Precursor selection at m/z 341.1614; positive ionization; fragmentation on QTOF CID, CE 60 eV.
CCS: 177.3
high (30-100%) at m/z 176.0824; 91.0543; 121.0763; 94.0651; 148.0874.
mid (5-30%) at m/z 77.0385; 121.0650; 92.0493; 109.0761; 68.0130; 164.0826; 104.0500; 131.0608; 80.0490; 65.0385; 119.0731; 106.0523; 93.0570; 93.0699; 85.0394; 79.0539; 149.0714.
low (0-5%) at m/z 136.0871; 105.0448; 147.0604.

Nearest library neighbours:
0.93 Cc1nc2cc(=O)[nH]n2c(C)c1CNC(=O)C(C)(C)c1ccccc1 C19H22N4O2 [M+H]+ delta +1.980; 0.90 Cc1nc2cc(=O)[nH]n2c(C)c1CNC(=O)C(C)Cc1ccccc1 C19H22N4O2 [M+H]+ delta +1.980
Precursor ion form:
[M+H]+
Neutral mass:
340.1535
Formulas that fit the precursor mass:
C13H23F3N4OS (-1.0 ppm), C18H20N4O3 (+1.7 ppm), C11H25FN6OS2 (+7.6 ppm), C16H30Cl2O3 (-9.0 ppm); 49 CHNOPSFCl formulas within 10 ppm
Top-ranked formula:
C18H20N4O3
For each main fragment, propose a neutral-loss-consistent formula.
176.0824 C9H10N3O+, 148.0874 C8H10N3+, 121.0650 C8H9O+, 91.0543 C7H7+, 77.0385 C6H5+
Which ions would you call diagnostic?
91.0543 = benzyl/tropylium, 77.0385 = phenyl
What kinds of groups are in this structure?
amide; methoxy; benzene ring; pyrazole; pyrimidine
Q: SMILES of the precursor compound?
COc1ccccc1CC(=O)NCc1c(C)nc2cc(=O)[nH]n2c1C
Proper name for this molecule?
N-({5,7-dimethyl-2-oxo-1H,2H-pyrazolo[1,5-a]pyrimidin-6-yl}methyl)-2-(2-methoxyphenyl)acetamide
